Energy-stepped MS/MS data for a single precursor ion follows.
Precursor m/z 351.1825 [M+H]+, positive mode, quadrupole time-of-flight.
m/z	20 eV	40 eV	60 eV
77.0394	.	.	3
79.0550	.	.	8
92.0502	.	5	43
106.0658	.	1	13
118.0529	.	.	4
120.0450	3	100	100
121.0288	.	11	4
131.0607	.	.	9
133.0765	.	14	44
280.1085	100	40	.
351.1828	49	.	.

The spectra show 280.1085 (C16H14N3O2+) as the strongest signal at low energy, with 120.0450 (C7H6NO+) taking its place at high energy.
fragments: 280.1085 C16H14N3O2+; 133.0765 C8H9N2+; 120.0450 C7H6NO+; 106.0658 C7H8N+; 92.0502 C6H6N+
formula: C20H22N4O2
smiles: O=C(Nc1ccc(C(=O)N2CCCC2)cc1)C1CCc2ncncc2C1
name: N-[4-(pyrrolidine-1-carbonyl)phenyl]-5,6,7,8-tetrahydroquinazoline-6-carboxamide
